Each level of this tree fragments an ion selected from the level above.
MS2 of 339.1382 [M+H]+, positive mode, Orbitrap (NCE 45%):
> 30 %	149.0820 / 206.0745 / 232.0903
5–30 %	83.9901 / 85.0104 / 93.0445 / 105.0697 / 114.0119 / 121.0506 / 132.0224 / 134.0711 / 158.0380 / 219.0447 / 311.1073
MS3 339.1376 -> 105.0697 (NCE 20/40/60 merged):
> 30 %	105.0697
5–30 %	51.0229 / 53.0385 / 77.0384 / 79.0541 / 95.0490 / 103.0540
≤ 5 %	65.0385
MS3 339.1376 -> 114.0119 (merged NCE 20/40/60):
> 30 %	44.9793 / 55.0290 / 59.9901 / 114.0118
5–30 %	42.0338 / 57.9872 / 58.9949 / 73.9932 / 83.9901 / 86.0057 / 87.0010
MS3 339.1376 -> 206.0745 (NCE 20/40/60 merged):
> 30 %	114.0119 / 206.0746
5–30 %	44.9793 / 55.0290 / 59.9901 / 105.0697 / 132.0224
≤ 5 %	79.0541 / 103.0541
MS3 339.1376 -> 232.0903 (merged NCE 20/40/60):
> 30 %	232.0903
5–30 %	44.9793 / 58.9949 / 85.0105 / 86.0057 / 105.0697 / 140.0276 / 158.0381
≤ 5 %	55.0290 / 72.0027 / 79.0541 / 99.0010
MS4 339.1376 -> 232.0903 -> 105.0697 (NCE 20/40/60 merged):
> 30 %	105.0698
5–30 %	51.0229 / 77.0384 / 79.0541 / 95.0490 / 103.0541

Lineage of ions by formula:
C17H19N6S+ -(C9H10N6S)-> C8H9+
Formula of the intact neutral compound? C17H18N6S
Proposed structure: CCn1nc(C)cc1-c1nn2c(Cc3ccccc3C)nnc2s1
Title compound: 6-(1-ethyl-3-methyl-1H-pyrazol-5-yl)-3-(2-methylbenzyl)[1,2,4]triazolo[3,4-b][1,3,4]thiadiazole
